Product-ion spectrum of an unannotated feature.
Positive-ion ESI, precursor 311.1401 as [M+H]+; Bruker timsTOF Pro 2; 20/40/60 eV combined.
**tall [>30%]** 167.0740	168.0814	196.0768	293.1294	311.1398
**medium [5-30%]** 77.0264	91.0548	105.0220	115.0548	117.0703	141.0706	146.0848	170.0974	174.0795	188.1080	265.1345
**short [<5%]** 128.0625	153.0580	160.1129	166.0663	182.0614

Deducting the [M+H]+ adduct from the precursor gives 311.1401 - 1.0073 = 310.1328 Da.
Got 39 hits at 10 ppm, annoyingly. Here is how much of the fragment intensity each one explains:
C18H18N2O3 +3.5 ppm, 100%
C12H19N6O2P +6.8 ppm, 98%
C11H15FN8O2 +8.5 ppm, 100%
Tie-break: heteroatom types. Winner C18H18N2O3 (+3.5 ppm, RDBE 11); runner-up C11H15FN8O2 needs more element kinds.
Fragment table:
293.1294 C18H17N2O2+, loss of water (H2O)
265.1345 C17H17N2O+, loss of formic acid (or H2O + CO) (CH2O2)
188.1080 C12H14NO+, loss of C6H5NO2
174.0795 C10H10N2O+, loss of C8H9O2
168.0814 C12H10N+, loss of C6H9NO3
146.0848 C9H10N2+, loss of C9H9O3
141.0706 C11H9+, loss of C7H10N2O3
105.0220 C6H3NO+, loss of C12H16NO2
91.0548 C7H7+, loss of C11H12N2O3; benzyl/tropylium
Putative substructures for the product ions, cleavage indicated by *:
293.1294 *C(=O)c1ccc(C(=O)N2CCCC2Cc2ccccc2)cn1
265.1345 *c1ccc(C(=O)N2CCCC2Cc2ccccc2)cn1
188.1080 *C(=O)N1CCCC1Cc1ccccc1
174.0795 *c1ccc(C(=O)N2CCCC2*)cn1
Match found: C18H18N2O3 / C1(Cc2ccccc2)CCCN1C(=O)c1ccc(C(=O)O)nc1
